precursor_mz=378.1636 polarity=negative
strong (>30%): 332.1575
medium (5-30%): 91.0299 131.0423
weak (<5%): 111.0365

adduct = [M+HCOO]-
formula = C18H21F2N3O
precursor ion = C19H22F2N3O3-
rdbe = 9
smiles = Cn1ncc(C(=O)NC2CCCC2Cc2ccccc2)c1C(F)F
name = N-(2-benzylcyclopentyl)-5-(difluoromethyl)-1-methyl-1H-pyrazole-4-carboxamide
instrument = Bruker timsTOF Pro 2
collision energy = 20/40/60 eV combined
ccs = 190.5
